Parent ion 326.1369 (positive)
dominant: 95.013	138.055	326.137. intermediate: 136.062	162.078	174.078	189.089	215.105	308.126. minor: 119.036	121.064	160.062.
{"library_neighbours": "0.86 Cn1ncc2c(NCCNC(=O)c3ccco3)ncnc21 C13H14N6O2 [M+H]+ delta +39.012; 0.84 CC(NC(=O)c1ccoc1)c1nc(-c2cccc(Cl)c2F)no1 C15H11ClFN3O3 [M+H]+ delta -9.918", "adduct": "[M+H]+", "formula": "C15H15N7O2", "precursor_ion": "C15H16N7O2+", "fragments": "308.126 C15H14N7O+; 215.105 C10H11N6+; 189.089 C8H9N6+; 174.078 C8H8N5+; 162.078 C7H8N5+; 138.055 C7H8NO2+; 136.062 C5H6N5+; 95.013 C5H3O2+", "groups": "amide, nitrile, furan, pyrazole, pyrimidine", "smiles": "N#CCCn1ncc2c(NCCNC(=O)c3ccco3)ncnc21", "name": "N-(2-{[1-(2-cyanoethyl)-1H-pyrazolo[3,4-d]pyrimidin-4-yl]amino}ethyl)furan-2-carboxamide", "instrument": "Bruker timsTOF Pro 2", "collision_energy": "stepped 20/40/60 eV", "ccs": "178.4"}
